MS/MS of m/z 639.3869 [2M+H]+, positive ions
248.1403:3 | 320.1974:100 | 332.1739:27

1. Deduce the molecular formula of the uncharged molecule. C17H25N3O3
2. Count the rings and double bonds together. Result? 7
3. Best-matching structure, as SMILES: CC(C)NC(=O)Nc1cccc(C(=O)N2CCOCC2(C)C)c1
4. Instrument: Bruker timsTOF Pro 2
5. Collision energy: 20 eV
6. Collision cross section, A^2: 252.9
